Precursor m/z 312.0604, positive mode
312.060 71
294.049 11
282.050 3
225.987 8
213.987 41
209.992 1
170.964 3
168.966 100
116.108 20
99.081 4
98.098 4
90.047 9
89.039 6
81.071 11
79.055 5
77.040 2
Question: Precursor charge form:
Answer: [M+H]+
Question: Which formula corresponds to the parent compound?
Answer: C14H18BrNO2
Question: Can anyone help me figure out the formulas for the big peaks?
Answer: 294.049 C14H17BrNO+; 213.987 C8H9BrNO+; 168.966 C7H6Br+; 116.108 C6H14NO+; 81.071 C6H9+
Question: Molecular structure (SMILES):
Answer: O=C(Cc1ccccc1Br)NCCC1CCCO1
Question: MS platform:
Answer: Bruker timsTOF Pro 2
Question: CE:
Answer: stepped 20/40/60 eV
